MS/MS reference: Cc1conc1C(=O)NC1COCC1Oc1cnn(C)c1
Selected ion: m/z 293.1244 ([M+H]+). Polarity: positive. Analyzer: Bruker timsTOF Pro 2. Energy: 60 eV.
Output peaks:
STRONG (30-100%): 110.024
MEDIUM (5-30%): 111.056	94.065	99.055	80.049	82.065	68.049	69.033
WEAK (0-5%): 84.044	82.028	109.040
